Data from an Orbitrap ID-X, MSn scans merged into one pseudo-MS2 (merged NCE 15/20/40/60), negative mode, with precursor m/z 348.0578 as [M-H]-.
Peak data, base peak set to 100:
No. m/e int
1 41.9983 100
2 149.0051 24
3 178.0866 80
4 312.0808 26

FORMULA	C16H16ClN3O2S
PRECURSOR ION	C16H15ClN3O2S-
NEUTRAL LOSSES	ClH (hydrogen chloride) to 312.0808
NAME	N-[(2-chloropyridin-3-yl)carbamothioyl]-4-propoxybenzamide
SMILES	CCCOc1ccc(C(=O)NC(=S)Nc2cccnc2Cl)cc1
